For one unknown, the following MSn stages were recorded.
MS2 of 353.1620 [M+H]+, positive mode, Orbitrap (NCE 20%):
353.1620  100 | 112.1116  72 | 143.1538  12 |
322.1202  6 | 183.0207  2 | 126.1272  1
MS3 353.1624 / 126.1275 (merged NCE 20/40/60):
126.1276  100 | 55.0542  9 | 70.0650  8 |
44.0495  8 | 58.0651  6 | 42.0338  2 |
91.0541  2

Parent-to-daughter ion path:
C18H26ClN2O3+, minus C10H10ClNO3 gives C8H16N+
1. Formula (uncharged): C18H25ClN2O3
2. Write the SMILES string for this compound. CNCCC1CCN(C(=O)Cc2cc(Cl)c3c(c2)OCCO3)CC1
3. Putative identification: 2-(8-chloro-2,3-dihydro-1,4-benzodioxin-6-yl)-1-{4-[2-(methylamino)ethyl]piperidin-1-yl}ethan-1-one
